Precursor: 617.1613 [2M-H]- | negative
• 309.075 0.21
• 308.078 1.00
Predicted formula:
C13H10F3N5O
Instrument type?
Bruker timsTOF Pro 2
CE:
20 eV
Collision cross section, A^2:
235.3
